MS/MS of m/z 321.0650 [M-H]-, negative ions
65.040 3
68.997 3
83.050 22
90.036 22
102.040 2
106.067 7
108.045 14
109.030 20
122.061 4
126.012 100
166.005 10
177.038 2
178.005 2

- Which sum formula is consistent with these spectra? C15H15ClN2O4
- Compound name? 4-chloro-2-[3-(3,5-dimethyl-1,2-oxazol-4-yl)propanamido]benzoic acid
- Which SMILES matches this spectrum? Cc1noc(C)c1CCC(=O)Nc1cc(Cl)ccc1C(=O)O
- Instrument: Bruker timsTOF Pro 2
- Collision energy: 60 eV
- CCS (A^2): 174.8
